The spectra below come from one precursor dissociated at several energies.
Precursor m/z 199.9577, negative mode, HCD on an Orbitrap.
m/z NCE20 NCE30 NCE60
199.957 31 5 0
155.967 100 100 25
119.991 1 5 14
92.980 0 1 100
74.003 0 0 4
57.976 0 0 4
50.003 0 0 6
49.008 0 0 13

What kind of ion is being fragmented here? [M-H]-
Deduce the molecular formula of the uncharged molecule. C7H4ClNO2S
Write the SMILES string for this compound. c1(C(=O)O)cc2cc(Cl)sc2[nH]1
